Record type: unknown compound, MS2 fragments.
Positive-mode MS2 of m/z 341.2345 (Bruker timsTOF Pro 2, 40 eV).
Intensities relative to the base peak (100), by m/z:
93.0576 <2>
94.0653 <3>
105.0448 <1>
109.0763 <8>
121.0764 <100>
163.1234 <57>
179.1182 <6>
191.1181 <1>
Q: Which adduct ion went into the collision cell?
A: [M+H]+
Q: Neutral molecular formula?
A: C20H28N4O
Q: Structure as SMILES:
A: CC(C)C(=O)Nc1cccc(NCc2ccc(N(C)C(C)C)nc2)c1
